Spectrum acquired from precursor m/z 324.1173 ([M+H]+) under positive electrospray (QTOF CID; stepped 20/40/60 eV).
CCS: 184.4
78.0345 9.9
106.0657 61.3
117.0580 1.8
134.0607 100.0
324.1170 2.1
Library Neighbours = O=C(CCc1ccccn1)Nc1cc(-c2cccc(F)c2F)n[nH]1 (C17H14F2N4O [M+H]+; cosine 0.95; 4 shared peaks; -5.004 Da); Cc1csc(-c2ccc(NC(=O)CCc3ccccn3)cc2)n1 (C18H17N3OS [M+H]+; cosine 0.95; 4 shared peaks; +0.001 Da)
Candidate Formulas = C18H17N3OS (+2.4 ppm), C16H22NO2PS (-2.7 ppm), C10H21N5O3S2 (+4.5 ppm); 54 CHNOPSFCl formulas within 10 ppm
Formula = C18H17N3OS
Fragments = 134.0607 C8H8NO+; 106.0657 C7H8N+; 78.0345 C5H4N+
Groups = amide; benzene ring; pyridine; thiazole
Smiles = Cc1csc(-c2cccc(NC(=O)CCc3ccccn3)c2)n1
